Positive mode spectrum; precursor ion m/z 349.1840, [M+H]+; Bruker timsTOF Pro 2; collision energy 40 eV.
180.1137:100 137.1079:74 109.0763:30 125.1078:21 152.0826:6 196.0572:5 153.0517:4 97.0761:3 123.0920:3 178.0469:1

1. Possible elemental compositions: C10H24ClF3N8 (+0.8 ppm), C18H22F2N4O (+1.6 ppm), C18H30F2S2 (+2.9 ppm), C13H25FN6O2S (+6.8 ppm), C17H32O3S2 (-7.4 ppm); 45 CHNOPSFCl formulas within 10 ppm
2. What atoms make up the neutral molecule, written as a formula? C18H22F2N4O
3. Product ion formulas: 180.1137 C9H14N3O+; 152.0826 C7H10N3O+; 137.1079 C8H13N2+; 125.1078 C7H13N2+; 109.0763 C6H9N2+
4. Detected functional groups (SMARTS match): urea; benzene ring; pyrazole; aryl fluoride
5. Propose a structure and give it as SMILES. CCn1nc(C)c(CNC(=O)N2CCc3c(F)cc(F)cc3C2)c1C
6. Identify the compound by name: N-[(1-ethyl-3,5-dimethyl-1H-pyrazol-4-yl)methyl]-5,7-difluoro-1,2,3,4-tetrahydroisoquinoline-2-carboxamide
